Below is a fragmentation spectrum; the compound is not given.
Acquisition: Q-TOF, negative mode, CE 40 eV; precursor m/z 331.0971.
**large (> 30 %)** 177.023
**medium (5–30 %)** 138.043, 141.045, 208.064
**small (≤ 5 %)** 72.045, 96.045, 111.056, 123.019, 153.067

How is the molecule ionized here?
[M-H]-
Molecular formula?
C16H17ClN4O2
Elucidated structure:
Cc1nc(C(=O)N(C)C(C)c2nc3cc(Cl)ccc3[nH]2)c(C)o1
